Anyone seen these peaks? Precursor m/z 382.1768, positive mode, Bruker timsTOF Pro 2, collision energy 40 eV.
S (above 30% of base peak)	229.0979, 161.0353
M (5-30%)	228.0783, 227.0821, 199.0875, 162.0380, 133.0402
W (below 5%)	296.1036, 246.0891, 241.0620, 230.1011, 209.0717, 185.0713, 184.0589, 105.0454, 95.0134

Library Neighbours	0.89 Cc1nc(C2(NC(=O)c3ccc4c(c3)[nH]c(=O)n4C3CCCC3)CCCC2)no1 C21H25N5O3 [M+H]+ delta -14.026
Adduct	[M+H]+
Candidate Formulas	C21H23N3O4 (+1.8 ppm), C18H27ClF3NO2 (+3.4 ppm), C12H26F3N3O7 (-7.2 ppm), C13H24FN5O7 (+9.3 ppm); 78 CHNOPSFCl formulas within 10 ppm
Formula	C21H23N3O4
Groups	amide, benzene ring, morpholine, furan, imidazole
Smiles	c1cc2c(cc1C(=O)N1CCOC(c3ccco3)C1)[nH]c(=O)n2C1CCCC1
